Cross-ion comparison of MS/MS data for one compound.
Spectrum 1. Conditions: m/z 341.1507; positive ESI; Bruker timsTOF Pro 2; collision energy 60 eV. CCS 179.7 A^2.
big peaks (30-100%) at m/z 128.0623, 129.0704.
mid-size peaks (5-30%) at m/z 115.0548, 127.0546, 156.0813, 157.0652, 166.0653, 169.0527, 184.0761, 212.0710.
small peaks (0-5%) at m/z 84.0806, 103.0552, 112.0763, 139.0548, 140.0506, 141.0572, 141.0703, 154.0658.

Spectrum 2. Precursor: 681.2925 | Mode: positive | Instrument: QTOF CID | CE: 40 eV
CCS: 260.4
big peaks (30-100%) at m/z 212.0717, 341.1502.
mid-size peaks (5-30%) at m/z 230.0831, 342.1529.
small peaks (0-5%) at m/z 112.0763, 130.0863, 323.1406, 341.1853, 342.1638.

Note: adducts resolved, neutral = 340.1434 from 341.1507 as [M+H]+, 340.1426 from 681.2925 as [2M+H]+.
Question: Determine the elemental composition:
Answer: C19H20N2O4
Question: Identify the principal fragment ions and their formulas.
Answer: from the [M+H]+ precursor, 212.0710 C13H10NO2+, 184.0761 C12H10NO+, 169.0527 C11H7NO+, 166.0653 C12H8N+, 156.0813 C11H10N+
Question: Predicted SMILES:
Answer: c1cccc(-c2cc(C(=O)N3CCCC(C(=O)O)C3)c(=O)[nH]c2C)c1
